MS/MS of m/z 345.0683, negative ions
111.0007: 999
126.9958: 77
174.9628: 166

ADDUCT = [M-H]-
NEUTRAL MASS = 346.0754
FORMULA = C14H19ClN2O4S
FRAGMENTS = 174.9628 C6H4ClO2S-, 111.0007 C6H4Cl-
GROUPS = amide; alcohol; sulfonamide; benzene ring; aryl chloride
SMILES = C=CCC(C)NC(=O)C(CO)NS(=O)(=O)c1ccc(Cl)cc1
INSTRUMENT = Bruker timsTOF Pro 2
COLLISION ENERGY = 60 eV
CCS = 177.3
